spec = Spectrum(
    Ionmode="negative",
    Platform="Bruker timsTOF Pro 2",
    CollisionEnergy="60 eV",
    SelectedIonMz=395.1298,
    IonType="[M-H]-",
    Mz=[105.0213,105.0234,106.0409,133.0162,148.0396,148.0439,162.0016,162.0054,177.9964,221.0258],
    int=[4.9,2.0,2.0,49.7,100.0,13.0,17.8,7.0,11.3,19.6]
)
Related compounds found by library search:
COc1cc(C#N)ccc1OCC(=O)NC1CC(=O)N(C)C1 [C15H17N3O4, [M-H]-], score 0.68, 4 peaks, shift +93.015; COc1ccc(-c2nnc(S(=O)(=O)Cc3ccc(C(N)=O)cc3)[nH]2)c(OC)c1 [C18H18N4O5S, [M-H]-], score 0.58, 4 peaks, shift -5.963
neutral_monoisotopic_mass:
396.1368
Identify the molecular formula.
C19H20N6O2S
Structure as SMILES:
COc1cc(OC)ccc1-c1nnc(SCc2cn3c(C)cc(C)nc3n2)[nH]1
